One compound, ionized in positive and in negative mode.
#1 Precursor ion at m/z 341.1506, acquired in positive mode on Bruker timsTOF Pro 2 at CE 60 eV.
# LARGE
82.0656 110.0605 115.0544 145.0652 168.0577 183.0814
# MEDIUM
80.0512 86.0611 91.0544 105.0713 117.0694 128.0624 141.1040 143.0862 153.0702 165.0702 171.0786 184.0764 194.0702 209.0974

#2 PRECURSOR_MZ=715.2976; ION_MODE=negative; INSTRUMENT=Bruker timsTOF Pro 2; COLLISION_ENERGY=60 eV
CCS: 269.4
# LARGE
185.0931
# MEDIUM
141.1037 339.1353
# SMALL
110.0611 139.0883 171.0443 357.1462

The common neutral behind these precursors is 358.1539 from 341.1506 as [M+H-H2O]+, 358.1524 from 715.2976 as [2M-H]-.
Elemental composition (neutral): C19H22N2O5
Peak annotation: from the [M+H-H2O]+ precursor, 145.0652 C10H9O+; 115.0544 C9H7+; 110.0605 C6H8NO+; 91.0544 C7H7+; 82.0656 C5H8N+
Proposed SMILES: CNC(=O)C1CCC(C(=O)O)N(C(=O)Cc2coc3cc(C)ccc23)C1
Any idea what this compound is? (2S,5S)-1-[2-(6-methyl-1-benzofuran-3-yl)acetyl]-5-(methylcarbamoyl)piperidine-2-carboxylic acid
